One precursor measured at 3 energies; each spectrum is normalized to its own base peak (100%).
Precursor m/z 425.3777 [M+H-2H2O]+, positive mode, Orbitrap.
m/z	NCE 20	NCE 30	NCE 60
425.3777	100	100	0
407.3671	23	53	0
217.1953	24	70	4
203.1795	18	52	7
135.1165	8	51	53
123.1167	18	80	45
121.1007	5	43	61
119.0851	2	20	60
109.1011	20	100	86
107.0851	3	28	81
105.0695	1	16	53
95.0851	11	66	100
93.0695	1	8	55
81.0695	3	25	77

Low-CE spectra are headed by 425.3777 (C30H49O+); high-CE spectra are headed by 95.0851 (C7H11+).
fragments: 407.3671 C30H47+; 217.1953 C16H25+; 203.1795 C15H23+; 135.1165 C10H15+; 123.1167 C9H15+; 121.1007 C9H13+; 119.0851 C9H11+; 109.1011 C8H13+
formula: C30H52O3
class: Triterpenoids
np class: Terpenoids / Triterpenoids / Dammarane and Protostane triterpenoids
smiles: CC(C)=CCCC(C)(O)C1CCC2(C)C1C(O)CC1C3(C)CCC(O)C(C)(C)C3CCC12C
name: Protopanaxadiol
